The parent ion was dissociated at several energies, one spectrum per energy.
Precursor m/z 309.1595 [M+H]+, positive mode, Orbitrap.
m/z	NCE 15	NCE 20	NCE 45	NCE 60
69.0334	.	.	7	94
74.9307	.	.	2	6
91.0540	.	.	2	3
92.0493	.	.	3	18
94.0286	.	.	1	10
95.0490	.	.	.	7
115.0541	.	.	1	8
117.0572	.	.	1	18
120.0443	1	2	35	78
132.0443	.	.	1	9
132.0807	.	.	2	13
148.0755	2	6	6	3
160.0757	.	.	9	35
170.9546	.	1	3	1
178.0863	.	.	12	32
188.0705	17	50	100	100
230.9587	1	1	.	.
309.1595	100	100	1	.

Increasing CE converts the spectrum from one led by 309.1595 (C19H21N2O2+) to one led by 188.0705 (C11H10NO2+).
Q: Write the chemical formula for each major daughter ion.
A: 188.0705 C11H10NO2+; 160.0757 C10H10NO+; 132.0807 C9H10N+; 120.0443 C7H6NO+; 117.0572 C8H7N+; 92.0493 C6H6N+; 69.0334 C4H5O+
Q: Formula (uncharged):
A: C19H20N2O2
Q: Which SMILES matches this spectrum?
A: CCN(C(=O)c1cccc(NC(=O)C2CC2)c1)c1ccccc1
